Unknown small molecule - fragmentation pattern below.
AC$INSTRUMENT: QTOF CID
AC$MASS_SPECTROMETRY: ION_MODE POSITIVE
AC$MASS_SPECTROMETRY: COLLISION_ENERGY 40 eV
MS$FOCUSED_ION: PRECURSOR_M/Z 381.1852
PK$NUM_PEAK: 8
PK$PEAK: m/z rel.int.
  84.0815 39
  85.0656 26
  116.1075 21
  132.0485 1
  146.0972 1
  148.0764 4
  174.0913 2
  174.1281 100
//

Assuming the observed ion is [M+H]+, M is 381.1852 - 1.0073 = 380.1779 Da.
Accurate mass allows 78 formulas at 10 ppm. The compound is C19H28N2O4S (+2.5 ppm, 7 rings plus double bonds).
MS2 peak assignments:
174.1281 C12H16N+, loss of C7H13NO4S
148.0764 C9H10NO+, loss of C10H19NO3S
116.1075 C6H14NO+, loss of C13H15NO3S
85.0656 C5H9O+, loss of C14H20N2O3S
84.0815 C5H10N+, loss of C14H19NO4S; tetrahydropyridinium (piperidine type)
Fragment-to-structure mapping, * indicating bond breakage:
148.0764 *c1ccc(CC(=O)N(*)C)cc1
116.1075 *N(C)C1CC(OC)C1
85.0656 *C1CC(OC)C1
84.0815 *N1CCCCC1
Everything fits COC1CC(N(C)C(=O)Cc2ccc(S(=O)(=O)N3CCCCC3)cc2)C1, a C19H28N2O4S molecule.
